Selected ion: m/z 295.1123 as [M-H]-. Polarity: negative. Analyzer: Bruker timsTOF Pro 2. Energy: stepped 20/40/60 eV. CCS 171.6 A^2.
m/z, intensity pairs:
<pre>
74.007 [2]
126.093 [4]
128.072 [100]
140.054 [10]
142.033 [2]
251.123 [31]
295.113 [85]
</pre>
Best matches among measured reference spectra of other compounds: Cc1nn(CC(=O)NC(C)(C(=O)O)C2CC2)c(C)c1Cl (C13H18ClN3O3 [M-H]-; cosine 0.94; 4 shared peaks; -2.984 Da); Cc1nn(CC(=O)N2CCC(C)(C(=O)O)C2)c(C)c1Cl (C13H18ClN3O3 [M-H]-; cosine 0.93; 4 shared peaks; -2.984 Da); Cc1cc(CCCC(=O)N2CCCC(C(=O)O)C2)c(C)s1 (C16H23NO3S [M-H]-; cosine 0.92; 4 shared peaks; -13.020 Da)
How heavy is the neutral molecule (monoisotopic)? 296.1195
Deduce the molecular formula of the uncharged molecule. C14H20N2O3S
Formula, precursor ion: C14H19N2O3S-
Which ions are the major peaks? 251.123 C13H19N2OS-; 140.054 C7H10NS-; 128.072 C6H10NO2-; 126.093 C7H12NO-
Report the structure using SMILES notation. Cc1nc(CCCC(=O)N2CCCC(C(=O)O)C2)cs1
So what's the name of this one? 1-[4-(2-methyl-1,3-thiazol-4-yl)butanoyl]piperidine-3-carboxylic acid
